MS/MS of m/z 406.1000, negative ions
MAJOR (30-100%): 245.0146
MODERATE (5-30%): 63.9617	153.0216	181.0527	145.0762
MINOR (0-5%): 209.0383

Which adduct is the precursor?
[M-H]-
Mass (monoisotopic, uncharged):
407.1070
Which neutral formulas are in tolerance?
C19H22ClN3O3S (+0.6 ppm), C16H23ClFN3O4S (-2.2 ppm), C13H17F3N7O3P (-2.4 ppm); 90 CHNOPSFCl formulas within 5 ppm
Which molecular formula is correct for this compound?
C19H22ClN3O3S
For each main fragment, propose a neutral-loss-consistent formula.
245.0146 C9H10ClN2O2S-
Rings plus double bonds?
10
Identify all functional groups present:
aniline nitrogen, sulfonamide, urea, benzene ring, aryl chloride
Structure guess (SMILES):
O=C(NCCCc1ccccc1)Nc1ccc(Cl)c(N2CCCS2(=O)=O)c1
Which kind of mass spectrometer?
Orbitrap ID-X
Which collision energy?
30% (normalized)
